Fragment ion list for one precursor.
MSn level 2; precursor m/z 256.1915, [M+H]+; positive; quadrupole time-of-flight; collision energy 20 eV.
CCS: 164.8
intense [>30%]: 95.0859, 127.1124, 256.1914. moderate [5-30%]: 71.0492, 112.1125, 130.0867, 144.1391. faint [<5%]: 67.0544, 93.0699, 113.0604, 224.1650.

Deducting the [M+H]+ adduct from the precursor gives 256.1915 - 1.0073 = 255.1842 Da.
Candidate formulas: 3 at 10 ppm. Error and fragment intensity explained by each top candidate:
C14H25NO3 +3.1 ppm, 100%
C12H22FN5 -6.7 ppm, 49%
C7H22FN7O2 +9.1 ppm, 0%
For C14H25NO3, m/z 127.1124 corresponds to C8H15O+; C12H22FN5 offers no such fragment.
Most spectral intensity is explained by C14H25NO3; it sits at +3.1 ppm with RDBE 3.
Diagnostic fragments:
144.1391 C8H18NO+, loss of C6H8O2
130.0867 C6H12NO2+, loss of C8H14O
127.1124 C8H15O+, loss of C6H11NO2
112.1125 C7H14N+, loss of C7H12O3
95.0859 C7H11+, loss of C7H15NO3
Fragment-to-structure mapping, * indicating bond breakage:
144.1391 *NC1CC(C)(OC)C1(C)C
130.0867 *NC(=O)CC1CCCO1
127.1124 *C1CC(C)(OC)C1(C)C
112.1125 *NC1CC(*)(C)C1(C)C
Structure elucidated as COC1(C)CC(NC(=O)CC2CCCO2)C1(C)C; its formula is C14H25NO3.
